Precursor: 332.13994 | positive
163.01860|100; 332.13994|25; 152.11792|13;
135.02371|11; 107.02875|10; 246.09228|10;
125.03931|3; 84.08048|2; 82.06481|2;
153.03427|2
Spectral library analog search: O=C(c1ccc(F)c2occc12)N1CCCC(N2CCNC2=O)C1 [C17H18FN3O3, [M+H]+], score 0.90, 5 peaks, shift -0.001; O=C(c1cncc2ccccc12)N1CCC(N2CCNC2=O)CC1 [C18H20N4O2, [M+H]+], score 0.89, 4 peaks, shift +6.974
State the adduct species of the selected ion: [M+H]+
Neutral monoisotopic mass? 331.1332
Formula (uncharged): C17H18FN3O3
Can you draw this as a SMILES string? O=C(c1cc(F)cc2ccoc12)N1CCC(N2CCNC2=O)CC1
Instrument: Orbitrap ID-X
Which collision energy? merged NCE 20/30/60
